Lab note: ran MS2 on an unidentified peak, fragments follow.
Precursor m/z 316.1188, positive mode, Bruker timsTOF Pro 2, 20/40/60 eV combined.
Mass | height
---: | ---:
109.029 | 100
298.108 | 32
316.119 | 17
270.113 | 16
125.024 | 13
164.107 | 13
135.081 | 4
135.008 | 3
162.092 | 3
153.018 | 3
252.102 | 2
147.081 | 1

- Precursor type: [M+H]+
- What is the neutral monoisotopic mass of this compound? 315.1107
- Elemental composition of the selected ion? C17H18NO5+
- Assign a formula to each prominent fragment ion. 298.108 C17H16NO4+, 270.113 C16H16NO3+, 109.029 C6H5O2+
- Fragment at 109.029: C6H5O2+
- Which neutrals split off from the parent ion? H2O (water) to 298.108; CH2O2 (formic acid (or H2O + CO)) to 270.113
- Chemical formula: C17H17NO5
- Number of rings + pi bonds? 10
- Which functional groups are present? carboxylic acid, amide, methoxy, benzene ring, furan
- Which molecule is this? 2-[3-(7-methoxy-1,2,3,4-tetrahydroisoquinoline-2-carbonyl)furan-2-yl]acetic acid
- Structure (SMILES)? COc1ccc2c(c1)CN(C(=O)c1ccoc1CC(=O)O)CC2
